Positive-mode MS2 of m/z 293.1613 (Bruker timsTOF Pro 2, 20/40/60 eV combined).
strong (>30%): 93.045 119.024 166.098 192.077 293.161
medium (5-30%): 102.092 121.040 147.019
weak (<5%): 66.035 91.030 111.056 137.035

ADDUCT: [M+H]+
FORMULA: C14H20N4O3
GROUPS: amide; urea; pyridine
SMILES: n1ccc(NC(=O)NCC2CCCO2)cc1C(=O)N(C)C
